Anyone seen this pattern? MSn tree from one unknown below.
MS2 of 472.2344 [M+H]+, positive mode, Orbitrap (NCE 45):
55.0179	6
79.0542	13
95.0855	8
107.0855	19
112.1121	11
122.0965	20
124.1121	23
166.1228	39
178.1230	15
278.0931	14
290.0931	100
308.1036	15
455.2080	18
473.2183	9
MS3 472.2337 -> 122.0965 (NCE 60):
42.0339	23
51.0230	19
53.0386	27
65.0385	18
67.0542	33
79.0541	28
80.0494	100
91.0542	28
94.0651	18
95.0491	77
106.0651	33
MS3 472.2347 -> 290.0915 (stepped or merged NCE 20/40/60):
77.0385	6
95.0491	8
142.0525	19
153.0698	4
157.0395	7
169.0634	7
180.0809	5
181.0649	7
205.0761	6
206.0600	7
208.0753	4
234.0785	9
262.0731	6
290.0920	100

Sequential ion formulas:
C27H30N5O3+ -(C19H18N4O3)-> C8H12N+
C27H30N5O3+ -(C10H18N2O)-> C17H12N3O2+
1. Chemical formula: C27H29N5O3
2. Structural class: Benzene and substituted derivatives / Diphenylethers
3. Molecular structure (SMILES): C=CC(=O)N1CCC(C2CCNc3c(C(N)=O)c(-c4ccc(Oc5ccccc5)cc4)nn32)CC1
4. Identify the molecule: Zanubrutinib
